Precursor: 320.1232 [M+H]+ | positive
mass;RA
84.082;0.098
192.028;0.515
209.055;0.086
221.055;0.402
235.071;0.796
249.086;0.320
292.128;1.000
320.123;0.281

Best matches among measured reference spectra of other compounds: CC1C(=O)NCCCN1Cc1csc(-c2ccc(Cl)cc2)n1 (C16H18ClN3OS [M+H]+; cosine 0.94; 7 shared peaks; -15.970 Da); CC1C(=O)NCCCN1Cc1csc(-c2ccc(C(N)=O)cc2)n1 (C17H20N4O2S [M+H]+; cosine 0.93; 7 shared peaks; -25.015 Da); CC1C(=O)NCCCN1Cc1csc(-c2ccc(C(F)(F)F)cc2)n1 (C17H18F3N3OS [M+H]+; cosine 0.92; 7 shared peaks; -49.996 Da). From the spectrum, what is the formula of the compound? C16H18FN3OS. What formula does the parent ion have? C16H19FN3OS+. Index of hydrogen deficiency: 9. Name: 4-{[2-(4-fluorophenyl)-1,3-thiazol-4-yl]methyl}-3-methyl-1,4-diazepan-2-one. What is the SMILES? CC1C(=O)NCCCN1Cc1csc(-c2ccc(F)cc2)n1. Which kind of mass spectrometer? Bruker timsTOF Pro 2. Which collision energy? 20 eV. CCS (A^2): 170.3.
